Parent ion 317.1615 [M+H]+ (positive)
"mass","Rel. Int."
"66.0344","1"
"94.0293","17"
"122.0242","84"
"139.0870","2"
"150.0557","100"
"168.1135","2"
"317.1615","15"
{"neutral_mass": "316.1535", "candidate_formulas": "C8H22ClFN8O2 (+1.3 ppm), C16H20N4O3 (+2.2 ppm), C9H17FN10O2 (+7.0 ppm); 36 CHNOPSFCl formulas within 10 ppm", "formula": "C16H20N4O3", "smiles": "CCOc1ccc(C(=O)N2CCCC(c3nc(C)no3)C2)cn1", "name": "2-ethoxy-5-[3-(3-methyl-1,2,4-oxadiazol-5-yl)piperidine-1-carbonyl]pyridine", "instrument": "Bruker timsTOF Pro 2", "collision_energy": "stepped 20/40/60 eV", "ccs": "175.8"}
